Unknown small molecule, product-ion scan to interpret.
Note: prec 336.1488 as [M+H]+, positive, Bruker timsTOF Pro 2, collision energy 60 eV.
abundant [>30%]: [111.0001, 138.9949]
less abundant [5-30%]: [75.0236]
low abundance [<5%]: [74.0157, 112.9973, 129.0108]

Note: [M+H]+ assumed; M = 336.1488 - 1.0073 = 335.1415 Da.
formula_candidates=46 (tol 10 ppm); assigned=C17H22ClN3O2; error=+4.4 ppm; rdbe=8
Which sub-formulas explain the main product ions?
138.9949 C7H4ClO+, loss of C10H19N3O
111.0001 C6H4Cl+, loss of C11H19N3O2
75.0236 C6H3+, loss of C11H20ClN3O2
Final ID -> C=C(C)CNC(=O)N1CCCN(C(=O)c2ccc(Cl)cc2)CC1 | C17H22ClN3O2
